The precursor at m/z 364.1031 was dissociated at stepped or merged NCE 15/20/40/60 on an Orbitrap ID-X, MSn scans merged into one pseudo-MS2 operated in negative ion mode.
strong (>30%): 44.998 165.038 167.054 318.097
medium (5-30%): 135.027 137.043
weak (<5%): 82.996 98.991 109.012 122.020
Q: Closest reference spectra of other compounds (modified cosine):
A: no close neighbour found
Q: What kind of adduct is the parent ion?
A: [M+HCOO]-
Q: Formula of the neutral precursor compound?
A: C17H18FNO2S
Q: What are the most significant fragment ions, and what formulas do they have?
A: 318.097 C17H17FNO2S-, 167.054 C9H11OS-, 165.038 C9H9OS-, 137.043 C8H9S-, 135.027 C8H7S-, 109.012 C6H5S-
Q: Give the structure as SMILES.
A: O=C(NCc1ccc(F)cc1)C1(c2cccs2)CCOCC1
